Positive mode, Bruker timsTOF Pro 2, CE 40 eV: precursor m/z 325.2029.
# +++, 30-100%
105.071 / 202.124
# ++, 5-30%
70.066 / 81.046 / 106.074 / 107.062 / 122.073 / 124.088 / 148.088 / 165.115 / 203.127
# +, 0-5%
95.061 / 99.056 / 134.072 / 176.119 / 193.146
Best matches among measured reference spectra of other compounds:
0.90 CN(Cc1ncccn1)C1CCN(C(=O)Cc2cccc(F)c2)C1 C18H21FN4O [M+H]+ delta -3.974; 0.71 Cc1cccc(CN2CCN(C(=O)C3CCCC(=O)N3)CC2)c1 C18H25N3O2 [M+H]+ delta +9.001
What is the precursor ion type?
[M+H]+
neutral_monoisotopic_mass:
324.1950
Deduce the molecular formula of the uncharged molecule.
C19H24N4O
Which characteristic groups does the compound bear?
amide; tertiary amine; benzene ring; pyrrolidine; pyrimidine
Which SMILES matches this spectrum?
Cc1ccc(CC(=O)N2CCC(N(C)Cc3ncccn3)C2)cc1
Annotated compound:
1-(3-{methyl[(pyrimidin-2-yl)methyl]amino}pyrrolidin-1-yl)-2-(4-methylphenyl)ethan-1-one
